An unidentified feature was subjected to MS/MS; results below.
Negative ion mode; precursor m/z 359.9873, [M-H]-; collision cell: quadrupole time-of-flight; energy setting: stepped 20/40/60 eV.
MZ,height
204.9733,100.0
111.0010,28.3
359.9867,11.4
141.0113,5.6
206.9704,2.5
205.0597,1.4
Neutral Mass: 360.9942
Precursor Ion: C14H12Cl2NO4S-
Formula: C14H13Cl2NO4S
Rdbe: 8
Smiles: COc1ccc(S(=O)(=O)Nc2cc(Cl)cc(C)c2O)cc1Cl
